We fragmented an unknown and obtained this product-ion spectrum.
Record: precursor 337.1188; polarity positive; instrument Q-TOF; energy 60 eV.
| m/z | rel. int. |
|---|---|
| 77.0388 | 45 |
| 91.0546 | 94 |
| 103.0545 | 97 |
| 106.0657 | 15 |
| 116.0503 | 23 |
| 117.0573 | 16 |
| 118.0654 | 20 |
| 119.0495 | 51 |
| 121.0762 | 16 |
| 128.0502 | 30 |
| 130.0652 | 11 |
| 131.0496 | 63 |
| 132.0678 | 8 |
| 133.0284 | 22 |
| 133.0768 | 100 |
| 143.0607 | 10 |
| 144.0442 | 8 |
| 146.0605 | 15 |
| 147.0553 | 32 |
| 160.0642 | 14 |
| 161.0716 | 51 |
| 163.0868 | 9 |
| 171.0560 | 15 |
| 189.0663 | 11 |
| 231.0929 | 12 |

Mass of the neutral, [M+H]+ basis: 337.1188 - 1.0073 = 336.1115 Da
Against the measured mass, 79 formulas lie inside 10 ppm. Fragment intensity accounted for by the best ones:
C12H16N8O2S -0.5 ppm, 100%
C19H16N2O4 +1.5 ppm, 100%
C16H17FN2O5 -1.9 ppm, 98%
C13H17N6O3P +4.6 ppm, 100%
Tied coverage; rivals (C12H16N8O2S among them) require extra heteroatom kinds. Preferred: C19H16N2O4, +1.5 ppm, RDBE 13.
Working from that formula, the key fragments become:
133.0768 C8H9N2+, loss of C11H8O4
131.0496 C9H7O+, loss of C10H10N2O3
119.0495 C8H7O+, loss of C11H10N2O3
103.0545 C8H7+, loss of C11H10N2O4
91.0546 C7H7+, loss of C12H10N2O4; benzyl/tropylium
Fragments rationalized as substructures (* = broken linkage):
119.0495 *Cc1ccccc1C(*)=O
91.0546 *Cc1ccccc1*
Confirmed: O=C1CCc2cc(NC(=O)C3Cc4ccccc4C(=O)O3)ccc2N1 (C19H16N2O4).
